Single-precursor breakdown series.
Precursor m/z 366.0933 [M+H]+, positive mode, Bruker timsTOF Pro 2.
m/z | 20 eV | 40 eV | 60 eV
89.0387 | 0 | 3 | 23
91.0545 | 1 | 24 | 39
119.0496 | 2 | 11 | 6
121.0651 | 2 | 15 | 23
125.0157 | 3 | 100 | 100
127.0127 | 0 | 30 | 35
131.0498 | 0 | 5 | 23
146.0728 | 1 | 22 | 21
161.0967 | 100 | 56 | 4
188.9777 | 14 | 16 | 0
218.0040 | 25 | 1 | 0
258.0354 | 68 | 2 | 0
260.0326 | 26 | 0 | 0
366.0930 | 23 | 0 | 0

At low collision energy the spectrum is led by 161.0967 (C11H13O+); at high energy, 125.0157 (C7H6Cl+) takes over.
Key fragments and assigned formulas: 258.0354 C11H13ClNO2S+; 218.0040 C8H9ClNO2S+; 188.9777 C7H6ClO2S+; 161.0967 C11H13O+; 131.0498 C9H7O+; 125.0157 C7H6Cl+; 121.0651 C8H9O+; 119.0496 C8H7O+. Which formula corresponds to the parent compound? C18H20ClNO3S. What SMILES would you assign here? COc1ccccc1C1CCN(S(=O)(=O)c2cc(Cl)ccc2C)C1.
